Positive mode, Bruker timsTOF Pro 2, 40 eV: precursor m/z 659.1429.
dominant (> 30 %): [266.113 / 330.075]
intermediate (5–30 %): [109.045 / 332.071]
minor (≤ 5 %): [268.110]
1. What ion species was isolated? [2M+H]+
2. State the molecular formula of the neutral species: C13H16FN3O2S2
3. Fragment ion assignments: 109.045 C7H6F+
4. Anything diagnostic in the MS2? 109.045 = fluorobenzyl
5. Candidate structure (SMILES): CC(C)(C)c1nnc(NS(=O)(=O)Cc2cccc(F)c2)s1
